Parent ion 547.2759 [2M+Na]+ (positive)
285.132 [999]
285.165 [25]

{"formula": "C13H18N4O2", "fragments": "285.132 C13H18N4NaO2+", "rdbe": "7", "instrument": "Bruker timsTOF Pro 2", "collision_energy": "40 eV", "ccs": "246.8"}
